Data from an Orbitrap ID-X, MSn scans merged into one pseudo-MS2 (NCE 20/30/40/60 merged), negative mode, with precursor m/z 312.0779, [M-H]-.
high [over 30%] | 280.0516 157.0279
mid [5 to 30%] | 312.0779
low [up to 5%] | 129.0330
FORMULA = C16H12FN3O3
FRAGMENTS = 280.0516 C15H7FN3O2-; 157.0279 C8H3N3O-; 129.0330 C7H3N3-
CLASS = Benzene and substituted derivatives / Benzophenones
SMILES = COC(=O)Nc1nc2ccc(C(=O)c3ccc(F)cc3)cc2[nH]1
NAME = Flubendazole
